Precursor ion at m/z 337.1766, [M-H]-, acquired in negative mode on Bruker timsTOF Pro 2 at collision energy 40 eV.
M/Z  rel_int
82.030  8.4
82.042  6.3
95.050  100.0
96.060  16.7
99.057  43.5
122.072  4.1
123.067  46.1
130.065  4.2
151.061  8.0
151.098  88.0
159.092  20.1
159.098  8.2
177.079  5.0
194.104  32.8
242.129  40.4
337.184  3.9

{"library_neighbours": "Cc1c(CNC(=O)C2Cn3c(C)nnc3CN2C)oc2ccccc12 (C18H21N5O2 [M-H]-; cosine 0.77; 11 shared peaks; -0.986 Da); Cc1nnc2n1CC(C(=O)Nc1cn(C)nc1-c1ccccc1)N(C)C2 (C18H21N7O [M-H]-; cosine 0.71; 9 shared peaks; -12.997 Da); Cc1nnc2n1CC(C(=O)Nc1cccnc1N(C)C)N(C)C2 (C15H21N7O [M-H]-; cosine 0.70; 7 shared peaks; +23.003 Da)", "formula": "C18H22N6O", "fragments": "151.098 C7H11N4-; 123.067 C5H7N4-; 99.057 C4H7N2O-", "groups": "amide, tertiary amine, benzene ring, indole", "smiles": "Cc1nnc2n1CCN(CC(=O)NCCc1c[nH]c3ccccc13)C2"}
